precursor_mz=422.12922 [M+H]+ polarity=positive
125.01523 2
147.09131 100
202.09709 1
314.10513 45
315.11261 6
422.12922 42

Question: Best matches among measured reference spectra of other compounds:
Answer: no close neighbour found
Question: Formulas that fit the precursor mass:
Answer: C20H24ClN3O3S (-1.8 ppm), C13H23F4N5O2S2 (-2.3 ppm), C13H24ClN9OS2 (-3.4 ppm), C24H15F4N3 (+4.1 ppm); 95 CHNOPSFCl formulas within 5 ppm
Question: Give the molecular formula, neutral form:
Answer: C20H24ClN3O3S
Question: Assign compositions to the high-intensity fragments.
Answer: 314.10513 C17H17ClN3O+; 147.09131 C9H11N2+
Question: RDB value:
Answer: 10
Question: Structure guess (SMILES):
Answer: CCCS(=O)(=O)N1CCCc2cc(NC(=O)NCc3ccc(Cl)cc3)ccc21
Question: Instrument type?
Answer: Orbitrap ID-X
Question: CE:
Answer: NCE 20
